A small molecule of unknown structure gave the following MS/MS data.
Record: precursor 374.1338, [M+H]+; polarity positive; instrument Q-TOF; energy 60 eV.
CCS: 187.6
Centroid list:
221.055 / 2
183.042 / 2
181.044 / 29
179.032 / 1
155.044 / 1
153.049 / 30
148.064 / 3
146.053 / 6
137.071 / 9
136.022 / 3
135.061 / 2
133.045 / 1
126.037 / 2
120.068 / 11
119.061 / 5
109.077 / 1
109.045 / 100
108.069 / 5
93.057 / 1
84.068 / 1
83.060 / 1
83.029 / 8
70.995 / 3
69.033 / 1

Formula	C19H20FN3O2S
Smiles	C1CC(=O)N(c2nc(CC(=O)N(Cc3ccccc3F)C3CC3)cs2)C1
